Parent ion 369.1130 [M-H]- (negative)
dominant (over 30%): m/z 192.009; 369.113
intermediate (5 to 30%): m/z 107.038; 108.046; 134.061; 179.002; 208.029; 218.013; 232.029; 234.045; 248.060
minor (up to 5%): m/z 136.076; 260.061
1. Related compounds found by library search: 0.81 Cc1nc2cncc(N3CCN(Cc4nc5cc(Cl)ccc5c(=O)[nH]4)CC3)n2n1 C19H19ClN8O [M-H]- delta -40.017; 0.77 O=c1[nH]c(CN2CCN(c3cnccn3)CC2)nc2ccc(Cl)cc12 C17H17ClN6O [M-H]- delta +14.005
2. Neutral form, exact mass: 370.1197
3. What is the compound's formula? C19H19ClN4O2
4. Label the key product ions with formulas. 248.060 C12H11ClN3O-, 234.045 C11H9ClN3O-, 232.029 C11H7ClN3O-, 218.013 C10H5ClN3O-, 208.029 C9H7ClN3O-, 179.002 C8H4ClN2O-, 134.061 C8H8NO-, 108.046 C6H6NO-
5. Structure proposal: O=c1[nH]c(CN2CCN(c3ccccc3O)CC2)nc2cc(Cl)ccc12
6. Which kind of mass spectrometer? Bruker timsTOF Pro 2
7. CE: 20/40/60 eV combined
8. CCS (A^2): 191.9
